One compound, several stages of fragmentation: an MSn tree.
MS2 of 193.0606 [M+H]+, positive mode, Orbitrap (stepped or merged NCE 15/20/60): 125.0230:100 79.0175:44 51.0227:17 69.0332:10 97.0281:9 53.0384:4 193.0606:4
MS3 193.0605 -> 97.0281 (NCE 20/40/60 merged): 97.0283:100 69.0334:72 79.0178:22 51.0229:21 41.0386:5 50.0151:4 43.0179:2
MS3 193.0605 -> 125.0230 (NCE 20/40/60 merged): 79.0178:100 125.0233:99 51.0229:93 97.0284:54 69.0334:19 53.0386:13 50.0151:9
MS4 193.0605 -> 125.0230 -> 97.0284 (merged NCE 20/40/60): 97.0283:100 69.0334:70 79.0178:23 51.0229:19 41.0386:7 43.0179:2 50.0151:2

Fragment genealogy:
C9H9N2O3+ -(C4H4N2O)-> C5H5O2+
C9H9N2O3+ -(C3H4N2)-> C6H5O3+ -(CO)-> C5H5O2+
1. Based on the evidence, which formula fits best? C9H8N2O3
2. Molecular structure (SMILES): O=C(O)c1ccc(Cn2cccn2)o1
